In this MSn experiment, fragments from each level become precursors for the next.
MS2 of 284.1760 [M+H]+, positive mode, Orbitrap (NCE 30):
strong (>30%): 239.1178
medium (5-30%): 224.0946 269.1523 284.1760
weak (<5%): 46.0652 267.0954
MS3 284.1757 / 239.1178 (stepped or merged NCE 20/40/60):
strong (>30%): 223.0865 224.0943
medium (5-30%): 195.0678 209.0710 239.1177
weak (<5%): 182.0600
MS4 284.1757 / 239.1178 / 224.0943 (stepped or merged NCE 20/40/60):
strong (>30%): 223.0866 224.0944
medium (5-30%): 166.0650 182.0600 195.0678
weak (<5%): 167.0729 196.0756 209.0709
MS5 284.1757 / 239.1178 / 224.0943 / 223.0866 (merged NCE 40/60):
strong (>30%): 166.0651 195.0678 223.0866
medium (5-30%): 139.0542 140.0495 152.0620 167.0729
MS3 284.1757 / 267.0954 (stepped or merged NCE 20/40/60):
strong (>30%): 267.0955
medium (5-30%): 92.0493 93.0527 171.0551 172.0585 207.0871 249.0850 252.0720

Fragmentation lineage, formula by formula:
C17H22N3O+, minus C2H7N gives C15H15N2O+, minus CH3 gives C14H12N2O+, minus H gives C14H11N2O+
FORMULA	C17H21N3O
CLASS	Benzene and substituted derivatives / Biphenyls and derivatives
SMILES	N(C(=O)N(C)C)c1cccc(-c2ccc(N(C)C)cc2)c1
NAME	Atglistatin
